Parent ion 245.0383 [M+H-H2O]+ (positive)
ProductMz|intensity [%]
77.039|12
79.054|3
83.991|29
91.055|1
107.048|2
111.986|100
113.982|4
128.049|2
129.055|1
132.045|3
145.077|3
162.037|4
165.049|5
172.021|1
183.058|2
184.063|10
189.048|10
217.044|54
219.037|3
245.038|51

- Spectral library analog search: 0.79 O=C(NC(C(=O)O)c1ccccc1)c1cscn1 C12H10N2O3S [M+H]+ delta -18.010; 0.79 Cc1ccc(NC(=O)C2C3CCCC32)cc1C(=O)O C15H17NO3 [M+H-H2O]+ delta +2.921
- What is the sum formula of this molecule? C12H10N2O3S
- Composition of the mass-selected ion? C12H9N2O2S+
- Fragment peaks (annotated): 217.044 C11H9N2OS+, 189.048 C10H9N2S+, 111.986 C4H2NOS+, 83.991 C3H2NS+, 77.039 C6H5+
- Which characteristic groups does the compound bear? carboxylic acid; amide; benzene ring; thiazole
- Structure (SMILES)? C(=O)(Nc1ccc(C)c(C(=O)O)c1)c1cscn1
- Which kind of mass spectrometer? Bruker timsTOF Pro 2
- CE: stepped 20/40/60 eV
- Collision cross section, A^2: 150.3
